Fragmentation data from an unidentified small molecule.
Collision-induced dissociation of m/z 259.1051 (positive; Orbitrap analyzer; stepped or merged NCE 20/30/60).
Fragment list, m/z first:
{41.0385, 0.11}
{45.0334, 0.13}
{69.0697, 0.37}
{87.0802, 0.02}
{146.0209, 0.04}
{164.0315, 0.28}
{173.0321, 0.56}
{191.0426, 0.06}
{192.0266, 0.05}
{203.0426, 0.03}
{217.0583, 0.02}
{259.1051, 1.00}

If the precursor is [M+H]+, then M = 259.1051 - 1.0073 = 258.0978 Da.
Of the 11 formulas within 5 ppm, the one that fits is C12H13F3N2O (-0.7 ppm, RDBE 6).
Explaining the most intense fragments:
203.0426 C8H6F3N2O+, loss of C4H8
191.0426 C7H6F3N2O+, loss of C5H8
173.0321 C7H4F3N2+, loss of C5H10O
146.0209 C6H3F3N+, loss of C6H11NO
69.0697 C5H9+, loss of C7H5F3N2O
45.0334 C2H5O+, loss of C10H9F3N2
41.0385 C3H5+, loss of C9H9F3N2O
Substructure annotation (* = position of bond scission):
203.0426 *COC(=N*)c1cc(C(F)(F)F)ccn1
191.0426 *N=C(O*)c1cc(C(F)(F)F)ccn1
173.0321 *N=C(*)c1cc(C(F)(F)F)ccn1
146.0209 *c1cc(C(F)(F)F)ccn1
Output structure CC(C)C1COC(c2cc(C(F)(F)F)ccn2)=N1, formula C12H13F3N2O.
